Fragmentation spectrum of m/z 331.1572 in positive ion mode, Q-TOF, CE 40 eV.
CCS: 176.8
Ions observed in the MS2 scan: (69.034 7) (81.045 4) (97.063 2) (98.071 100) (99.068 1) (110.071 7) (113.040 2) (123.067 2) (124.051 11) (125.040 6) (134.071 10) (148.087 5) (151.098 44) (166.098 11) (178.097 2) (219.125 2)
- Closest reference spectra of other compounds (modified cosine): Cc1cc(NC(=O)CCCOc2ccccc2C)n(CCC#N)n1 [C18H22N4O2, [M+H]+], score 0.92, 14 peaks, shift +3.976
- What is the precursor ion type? [M+H]+
- Elemental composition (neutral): C17H19FN4O2
- Key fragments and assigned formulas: 151.098 C7H11N4+; 124.051 C5H6N3O+; 98.071 C4H8N3+
- Proposed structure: Cc1cc(NC(=O)CCCOc2cccc(F)c2)n(CCC#N)n1
